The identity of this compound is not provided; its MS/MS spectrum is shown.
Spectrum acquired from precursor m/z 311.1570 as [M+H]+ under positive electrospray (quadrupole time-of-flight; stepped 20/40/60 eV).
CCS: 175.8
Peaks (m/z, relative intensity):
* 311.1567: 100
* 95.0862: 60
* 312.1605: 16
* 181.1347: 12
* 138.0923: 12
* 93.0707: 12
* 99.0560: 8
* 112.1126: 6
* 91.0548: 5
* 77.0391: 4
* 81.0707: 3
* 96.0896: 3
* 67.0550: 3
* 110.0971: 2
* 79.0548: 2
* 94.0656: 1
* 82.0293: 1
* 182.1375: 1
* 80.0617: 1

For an [M+H]+ ion, the uncharged species has mass 311.1570 - 1.0073 = 310.1497 Da.
Of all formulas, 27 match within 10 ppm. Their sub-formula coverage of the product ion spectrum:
C16H20F2N2O2 +1.4 ppm, 87%
C11H18N8O3 -1.5 ppm, 87%
C19H19FN2O +5.1 ppm, 87%
NOTE: C16H20F2N2O2 and C11H18N8O3 tie on coverage -> reporting C16H20F2N2O2 (+1.4 ppm, RDBE 7)
Fragment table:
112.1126 C7H14N+, loss of C9H7F2NO2
99.0560 C4H7N2O+, loss of C12H14F2O
95.0862 C7H11+, loss of C9H10F2N2O2
81.0707 C6H9+, loss of C10H12F2N2O2
77.0391 C6H5+, loss of C10H16F2N2O2; phenyl
Bond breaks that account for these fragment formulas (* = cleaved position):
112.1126 *N1CC(CC2CC2)C1
99.0560 *NC(=O)N1CC(*)C1
95.0862 *CC(C*)CC1CC1
The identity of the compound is O=C(NCCOc1ccc(F)cc1F)N1CC(CC2CC2)C1, formula C16H20F2N2O2.
